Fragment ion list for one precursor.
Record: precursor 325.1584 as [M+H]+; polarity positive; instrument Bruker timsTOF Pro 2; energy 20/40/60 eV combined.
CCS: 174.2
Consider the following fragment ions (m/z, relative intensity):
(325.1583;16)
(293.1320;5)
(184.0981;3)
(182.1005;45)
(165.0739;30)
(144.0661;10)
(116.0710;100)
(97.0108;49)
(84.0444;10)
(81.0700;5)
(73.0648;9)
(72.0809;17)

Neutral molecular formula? C16H24N2O3S. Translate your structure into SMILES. COC(=O)NC(C)(C)C(=O)NCC1(c2cccs2)CCCC1.
